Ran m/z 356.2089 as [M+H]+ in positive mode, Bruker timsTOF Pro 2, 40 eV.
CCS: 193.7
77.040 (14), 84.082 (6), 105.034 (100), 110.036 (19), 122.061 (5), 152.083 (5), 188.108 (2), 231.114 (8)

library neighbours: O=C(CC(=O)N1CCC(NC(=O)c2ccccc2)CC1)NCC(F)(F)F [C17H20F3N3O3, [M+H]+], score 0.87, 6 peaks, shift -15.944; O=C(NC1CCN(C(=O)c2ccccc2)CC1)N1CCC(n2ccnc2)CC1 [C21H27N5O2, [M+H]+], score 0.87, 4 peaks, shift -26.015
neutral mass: 355.2008
candidate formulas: C19H25N5O2 (+2.2 ppm), C15H30FNO7 (+2.8 ppm), C16H29N5O2S (-7.2 ppm); 33 CHNOPSFCl formulas within 10 ppm
formula: C19H25N5O2
diagnostic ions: 105.034 = benzoyl; 84.082 = tetrahydropyridinium (piperidine type); 77.040 = phenyl
smiles: CC(C)n1cc(NC(=O)N2CCC(NC(=O)c3ccccc3)CC2)cn1
